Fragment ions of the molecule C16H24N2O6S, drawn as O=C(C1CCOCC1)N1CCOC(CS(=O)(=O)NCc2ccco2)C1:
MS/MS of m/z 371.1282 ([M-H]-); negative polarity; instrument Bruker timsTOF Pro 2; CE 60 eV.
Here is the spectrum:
mz	Rel. Int.	annotation
63.9616	73	O2S-
64.9695	35	HO2S-
78.9740	12	HNO2S-
94.0301	33	C5H4NO-
128.0716	15	C6H10NO2-
129.0548	100	C6H9O3-
160.0076	21	C5H6NO3S-
170.0820	21	C8H12NO3-
CCS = 193.2
